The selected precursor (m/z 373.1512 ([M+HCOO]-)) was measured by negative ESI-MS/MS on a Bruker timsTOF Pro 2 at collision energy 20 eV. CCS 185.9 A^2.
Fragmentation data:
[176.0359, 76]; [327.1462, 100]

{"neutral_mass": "328.1535", "formula": "C17H20N4O3", "rdbe": "10", "groups": "amide, benzene ring, piperidine, pyrazole", "smiles": "c1(OCC(=O)N2CCCC(n3cccn3)C2)cccc(C(N)=O)c1"}
